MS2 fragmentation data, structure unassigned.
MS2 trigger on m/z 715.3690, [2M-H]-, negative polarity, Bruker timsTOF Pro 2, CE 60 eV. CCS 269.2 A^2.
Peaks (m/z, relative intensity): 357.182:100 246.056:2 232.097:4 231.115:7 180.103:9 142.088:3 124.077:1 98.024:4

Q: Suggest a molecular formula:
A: C20H26N2O4
Q: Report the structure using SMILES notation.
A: c1(C)ccc(CN2CC(C(=O)NC3CCC(C(=O)O)CC3)CC2=O)cc1
